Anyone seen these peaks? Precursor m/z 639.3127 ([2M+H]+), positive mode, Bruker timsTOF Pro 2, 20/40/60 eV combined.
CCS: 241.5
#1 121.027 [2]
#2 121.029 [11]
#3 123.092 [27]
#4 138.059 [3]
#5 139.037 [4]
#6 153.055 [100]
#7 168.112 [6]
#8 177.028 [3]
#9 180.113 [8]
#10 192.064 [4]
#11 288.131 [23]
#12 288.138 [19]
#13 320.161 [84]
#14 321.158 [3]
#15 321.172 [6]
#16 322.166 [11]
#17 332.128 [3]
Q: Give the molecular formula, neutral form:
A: C16H21N3O4
Q: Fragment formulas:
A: 320.161 C16H22N3O4+, 192.064 C10H10NO3+, 180.113 C9H14N3O+, 168.112 C8H14N3O+, 153.055 C8H9O3+, 123.092 C7H11N2+, 121.029 C7H5O2+
Q: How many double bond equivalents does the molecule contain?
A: 8
Q: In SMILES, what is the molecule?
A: COC(=O)c1cc(CNC(=O)C(C)c2c(C)n[nH]c2C)oc1C
